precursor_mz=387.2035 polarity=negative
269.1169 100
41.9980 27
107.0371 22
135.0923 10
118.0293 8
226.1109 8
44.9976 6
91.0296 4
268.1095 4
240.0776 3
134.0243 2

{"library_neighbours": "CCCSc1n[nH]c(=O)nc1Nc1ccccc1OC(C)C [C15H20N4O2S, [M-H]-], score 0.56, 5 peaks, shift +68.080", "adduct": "[M+HCOO]-", "candidate_formulas": "C19H34OS2 (+0.6 ppm), C19H26N4O2 (-0.8 ppm), C16H32F2O3S (+3.7 ppm); 17 CHNOPSFCl formulas within 5 ppm", "formula": "C19H26N4O2", "precursor_ion": "C20H27N4O4-", "rdbe": "9", "smiles": "CN(C)CCOc1ccc(NC(=O)c2n[nH]c3c2CCCCC3)cc1", "instrument": "Orbitrap ID-X", "collision_energy": "60% (normalized)"}
